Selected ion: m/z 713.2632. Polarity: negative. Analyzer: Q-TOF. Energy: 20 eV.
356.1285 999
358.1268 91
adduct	[2M-H]-
formula	C18H20ClN5O
precursor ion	C36H39Cl2N10O2-
